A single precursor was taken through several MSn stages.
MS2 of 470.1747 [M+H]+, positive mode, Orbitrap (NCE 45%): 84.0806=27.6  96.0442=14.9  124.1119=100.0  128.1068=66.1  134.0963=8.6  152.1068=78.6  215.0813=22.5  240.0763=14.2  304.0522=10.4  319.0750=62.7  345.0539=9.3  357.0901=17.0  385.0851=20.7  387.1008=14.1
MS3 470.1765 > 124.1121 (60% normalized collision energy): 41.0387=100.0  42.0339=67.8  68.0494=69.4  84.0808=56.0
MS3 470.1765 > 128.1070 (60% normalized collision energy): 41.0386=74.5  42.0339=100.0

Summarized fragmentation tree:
C24H26ClFN5O2+ -(C16H12ClFN4O2)-> C8H14N+
Deduce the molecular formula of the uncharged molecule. C24H25ClFN5O2
What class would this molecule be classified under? Diazanaphthalenes / Benzodiazines
What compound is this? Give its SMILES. COc1cc2ncnc(Nc3ccc(F)c(Cl)c3)c2cc1NC(=O)C=CCN1CCCCC1
Library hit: Dacomitinib
